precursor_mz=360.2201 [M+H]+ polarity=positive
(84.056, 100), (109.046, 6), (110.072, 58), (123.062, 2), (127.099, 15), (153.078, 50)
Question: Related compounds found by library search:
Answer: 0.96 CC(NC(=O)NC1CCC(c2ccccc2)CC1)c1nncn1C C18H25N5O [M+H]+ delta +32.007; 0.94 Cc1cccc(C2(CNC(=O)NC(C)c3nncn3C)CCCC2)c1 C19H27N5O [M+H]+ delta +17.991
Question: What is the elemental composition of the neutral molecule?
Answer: C19H26FN5O
Question: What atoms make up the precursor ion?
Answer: C19H27FN5O+
Question: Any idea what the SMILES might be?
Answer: CC(NC(=O)NCC1(c2cccc(F)c2)CCCCC1)c1nncn1C
Question: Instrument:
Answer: Bruker timsTOF Pro 2
Question: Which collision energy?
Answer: 40 eV
Question: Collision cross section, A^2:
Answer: 182.6
